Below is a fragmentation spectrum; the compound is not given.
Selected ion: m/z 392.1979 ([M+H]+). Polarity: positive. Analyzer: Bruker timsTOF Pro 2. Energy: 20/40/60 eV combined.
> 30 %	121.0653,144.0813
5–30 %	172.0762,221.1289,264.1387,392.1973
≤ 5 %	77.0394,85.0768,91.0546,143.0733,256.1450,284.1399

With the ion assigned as [M+H]+, the free molecule has mass 392.1979 - 1.0073 = 391.1906.
Q: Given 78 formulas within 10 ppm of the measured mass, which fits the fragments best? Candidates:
C14H27FN7O3P +2.4 ppm, 96%
C23H25N3O3 +2.6 ppm, 97%
C14H30N7O2PS -3.3 ppm, 96%
Most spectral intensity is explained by C23H25N3O3; it sits at +2.6 ppm with RDBE 13.
My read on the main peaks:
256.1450 C15H18N3O+, loss of C8H8O2
221.1289 C12H17N2O2+, loss of C11H9NO
172.0762 C11H10NO+, loss of C12H16N2O2
144.0813 C10H10N+, loss of C13H16N2O3
121.0653 C8H9O+, loss of C15H17N3O2; methoxybenzyl
Fragmentation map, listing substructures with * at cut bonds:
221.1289 *NC1CCN(Cc2ccc(OC)cc2)C1=O
172.0762 *C(=O)Cc1c[nH]c2c(C)cccc12
144.0813 *Cc1c[nH]c2c(C)cccc12
121.0653 *Cc1ccc(OC)cc1
Identified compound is N-{1-[(4-methoxyphenyl)methyl]-2-oxopyrrolidin-3-yl}-2-(7-methyl-1H-indol-3-yl)acetamide; C23H25N3O3; COc1ccc(CN2CCC(NC(=O)Cc3c[nH]c4c(C)cccc34)C2=O)cc1
WARNING: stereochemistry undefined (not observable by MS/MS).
